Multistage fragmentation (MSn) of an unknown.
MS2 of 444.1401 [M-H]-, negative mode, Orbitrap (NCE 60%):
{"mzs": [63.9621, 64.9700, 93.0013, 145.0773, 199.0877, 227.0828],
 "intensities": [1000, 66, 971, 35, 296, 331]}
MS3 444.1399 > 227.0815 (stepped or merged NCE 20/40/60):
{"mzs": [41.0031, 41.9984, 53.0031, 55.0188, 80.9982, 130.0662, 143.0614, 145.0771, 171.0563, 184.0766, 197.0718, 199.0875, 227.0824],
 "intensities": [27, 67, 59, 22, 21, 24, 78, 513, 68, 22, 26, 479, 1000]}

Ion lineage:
C22H23FN3O4S- -(C9H12FNO2S)-> C13H11N2O2-
FORMULA	C22H24FN3O4S
SMILES	CCS(=O)(=O)N1CCCc2cc(NC(=O)C3CC(=O)N(c4ccc(F)cc4)C3)ccc21
